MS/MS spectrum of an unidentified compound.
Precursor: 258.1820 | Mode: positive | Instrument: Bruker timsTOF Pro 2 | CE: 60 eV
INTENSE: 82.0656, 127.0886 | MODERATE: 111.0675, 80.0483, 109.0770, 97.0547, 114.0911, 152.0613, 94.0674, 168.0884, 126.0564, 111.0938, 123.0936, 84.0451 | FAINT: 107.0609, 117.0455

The [M+H]+ assignment implies a neutral mass of 258.1820 - 1.0073 = 257.1747 Da.
Considering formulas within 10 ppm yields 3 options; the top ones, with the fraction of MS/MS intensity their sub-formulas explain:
C12H23N3O3 +3.0 ppm, 71%
C10H20FN7 -6.6 ppm, 56%
C12H23F4N -7.5 ppm, 0%
Anyone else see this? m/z 127.0886 fits C6H11N2O+ from C12H23N3O3 but nothing from C10H20FN7.
C12H23N3O3 accounts for the largest share of fragment intensity and is selected (+3.0 ppm, RDBE 3).
So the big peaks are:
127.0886 C6H11N2O+, loss of C6H13NO2
114.0911 C6H12NO+, loss of C6H12N2O2
111.0675 C6H9NO+, loss of C6H15N2O2
109.0770 C6H9N2+, loss of C6H15NO3
97.0547 C5H7NO+, loss of C7H17N2O2
82.0656 C5H8N+, loss of C7H16N2O3
80.0483 C5H6N+, loss of C7H18N2O3
Our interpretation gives 1-[2-(dimethylamino)acetyl]-2-(methoxymethyl)-N-methylpyrrolidine-2-carboxamide (C12H23N3O3): CNC(=O)C1(COC)CCCN1C(=O)CN(C)C
